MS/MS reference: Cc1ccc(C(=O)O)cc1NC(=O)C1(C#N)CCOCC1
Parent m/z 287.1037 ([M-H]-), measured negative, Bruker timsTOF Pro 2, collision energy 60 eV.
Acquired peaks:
strong (>30%): 108.0451 [C6H6NO-] 110.0610 [C6H8NO-]
medium (5-30%): 80.0136 [C4H2NO-] 90.0349 [C6H4N-] 132.0440 [C8H6NO-]
Collision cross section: 167.2
